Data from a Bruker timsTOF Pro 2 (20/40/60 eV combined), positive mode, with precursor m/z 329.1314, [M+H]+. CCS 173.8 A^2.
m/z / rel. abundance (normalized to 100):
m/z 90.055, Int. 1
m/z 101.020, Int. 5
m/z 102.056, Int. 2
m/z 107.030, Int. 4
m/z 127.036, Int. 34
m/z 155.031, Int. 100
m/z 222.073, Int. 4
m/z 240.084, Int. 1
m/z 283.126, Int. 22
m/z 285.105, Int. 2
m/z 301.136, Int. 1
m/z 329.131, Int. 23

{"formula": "C15H18F2N2O4", "smiles": "O=C(c1cc(F)c(C)cc1F)N1CC(O)C(N(C)CC(=O)O)C1", "name": "2-{[(4R)-1-(2,5-difluoro-4-methylbenzoyl)-4-hydroxypyrrolidin-3-yl](methyl)amino}acetic acid"}
